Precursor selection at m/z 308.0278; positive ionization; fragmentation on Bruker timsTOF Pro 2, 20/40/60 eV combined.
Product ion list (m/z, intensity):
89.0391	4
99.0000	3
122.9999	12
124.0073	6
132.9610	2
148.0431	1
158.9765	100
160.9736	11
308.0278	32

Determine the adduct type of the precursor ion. [M+H]+
Formula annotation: C12H15Cl2NO2S
Which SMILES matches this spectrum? c1cc(Cl)c(CN2CCCS(=O)(=O)CC2)cc1Cl
